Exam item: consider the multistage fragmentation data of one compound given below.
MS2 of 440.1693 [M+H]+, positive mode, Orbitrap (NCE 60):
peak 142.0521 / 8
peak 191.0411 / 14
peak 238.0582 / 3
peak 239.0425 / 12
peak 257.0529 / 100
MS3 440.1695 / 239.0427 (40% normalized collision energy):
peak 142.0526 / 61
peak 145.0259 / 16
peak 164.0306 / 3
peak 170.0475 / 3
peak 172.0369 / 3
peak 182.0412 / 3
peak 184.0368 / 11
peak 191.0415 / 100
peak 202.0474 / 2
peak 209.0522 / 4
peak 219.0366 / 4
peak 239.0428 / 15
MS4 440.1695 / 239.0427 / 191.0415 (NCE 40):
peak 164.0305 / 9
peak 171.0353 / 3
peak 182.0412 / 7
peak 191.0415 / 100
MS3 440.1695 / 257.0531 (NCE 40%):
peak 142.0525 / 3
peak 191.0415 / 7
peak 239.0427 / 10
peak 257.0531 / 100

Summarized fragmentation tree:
C23H21F3N5O+, minus C12H15N3 gives C11H6F3N2O+, minus CHFO gives C10H5F2N2+
C23H21F3N5O+, minus C9H14FN3 gives C14H7F2N2O+
Formula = C23H20F3N5O
Smiles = N#Cc1ccc(N2CCCN(C(=O)c3ccn(-c4cccc(C(F)(F)F)c4)n3)CC2)cc1
